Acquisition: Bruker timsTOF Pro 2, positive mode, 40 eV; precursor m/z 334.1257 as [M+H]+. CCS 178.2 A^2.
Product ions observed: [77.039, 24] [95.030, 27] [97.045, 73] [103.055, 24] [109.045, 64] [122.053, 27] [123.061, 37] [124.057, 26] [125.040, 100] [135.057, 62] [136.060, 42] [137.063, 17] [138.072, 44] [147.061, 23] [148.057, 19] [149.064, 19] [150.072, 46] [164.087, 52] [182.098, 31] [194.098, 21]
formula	C18H17F2NO3
groups	amide, benzene ring, morpholine, aryl fluoride
smiles	O=C(COc1ccccc1F)N1CCOC(c2ccc(F)cc2)C1
